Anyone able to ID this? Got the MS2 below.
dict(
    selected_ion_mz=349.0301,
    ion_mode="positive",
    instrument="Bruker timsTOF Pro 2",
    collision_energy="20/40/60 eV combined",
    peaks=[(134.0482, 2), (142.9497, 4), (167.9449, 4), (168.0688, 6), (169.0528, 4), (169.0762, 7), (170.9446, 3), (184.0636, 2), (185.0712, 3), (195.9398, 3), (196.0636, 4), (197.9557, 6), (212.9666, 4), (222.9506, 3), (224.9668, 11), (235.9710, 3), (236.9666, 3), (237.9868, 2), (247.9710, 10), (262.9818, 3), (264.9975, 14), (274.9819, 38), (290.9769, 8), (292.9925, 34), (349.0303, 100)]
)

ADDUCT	[M+H]+
FORMULA	C14H13BrN4O2
RDBE	10
SMILES	Cc1noc(C2CCN(c3nc4cc(Br)ccc4o3)C2)n1
NAME	5-bromo-2-[3-(3-methyl-1,2,4-oxadiazol-5-yl)pyrrolidin-1-yl]-1,3-benzoxazole
